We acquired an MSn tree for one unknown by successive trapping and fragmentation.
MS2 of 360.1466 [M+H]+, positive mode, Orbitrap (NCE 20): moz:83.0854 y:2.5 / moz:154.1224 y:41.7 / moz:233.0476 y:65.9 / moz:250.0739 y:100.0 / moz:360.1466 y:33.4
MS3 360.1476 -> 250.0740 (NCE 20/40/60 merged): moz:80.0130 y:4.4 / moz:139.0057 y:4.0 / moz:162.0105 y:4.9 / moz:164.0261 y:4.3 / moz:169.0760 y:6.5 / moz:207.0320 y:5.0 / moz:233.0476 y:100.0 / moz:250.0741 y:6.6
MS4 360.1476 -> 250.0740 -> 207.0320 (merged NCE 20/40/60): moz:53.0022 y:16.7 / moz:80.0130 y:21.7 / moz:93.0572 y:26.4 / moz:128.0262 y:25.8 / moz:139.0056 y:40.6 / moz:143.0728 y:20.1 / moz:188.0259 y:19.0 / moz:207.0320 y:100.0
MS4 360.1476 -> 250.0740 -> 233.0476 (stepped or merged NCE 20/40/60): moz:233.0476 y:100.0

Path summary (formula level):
C19H23ClN3O2+ -(C7H10O)-> C12H13ClN3O+ -(C2H5N)-> C10H8ClN2O+
C19H23ClN3O2+ -(C7H10O)-> C12H13ClN3O+ -(H3N)-> C12H10ClN2O+
Neutral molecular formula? C19H22ClN3O2. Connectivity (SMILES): O=C(CC1CCCC1)NCCn1nc(-c2ccc(Cl)cc2)ccc1=O.
